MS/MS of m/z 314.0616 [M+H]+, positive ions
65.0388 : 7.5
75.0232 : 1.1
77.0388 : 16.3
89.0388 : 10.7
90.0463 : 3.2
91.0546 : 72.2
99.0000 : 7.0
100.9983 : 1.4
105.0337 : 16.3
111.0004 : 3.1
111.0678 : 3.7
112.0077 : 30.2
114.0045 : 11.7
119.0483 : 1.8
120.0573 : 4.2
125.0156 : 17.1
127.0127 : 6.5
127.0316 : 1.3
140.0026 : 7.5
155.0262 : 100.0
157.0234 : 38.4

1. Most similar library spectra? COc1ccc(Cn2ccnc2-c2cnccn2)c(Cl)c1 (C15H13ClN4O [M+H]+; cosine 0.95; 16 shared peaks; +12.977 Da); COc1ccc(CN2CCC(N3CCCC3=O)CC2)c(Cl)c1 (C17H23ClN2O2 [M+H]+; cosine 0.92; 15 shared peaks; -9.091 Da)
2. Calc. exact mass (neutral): 313.0539
3. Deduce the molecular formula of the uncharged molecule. C14H16ClNO3S
4. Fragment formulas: 155.0262 C8H8ClO+, 140.0026 C7H5ClO+, 125.0156 C7H6Cl+, 105.0337 C7H5O+, 99.0000 C5H4Cl+, 91.0546 C7H7+, 89.0388 C7H5+, 77.0388 C6H5+
5. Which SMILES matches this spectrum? COc1ccc(CS(=O)Cc2nc(C)c(C)o2)c(Cl)c1
6. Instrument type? Bruker timsTOF Pro 2
7. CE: 60 eV
8. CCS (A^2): 166.0
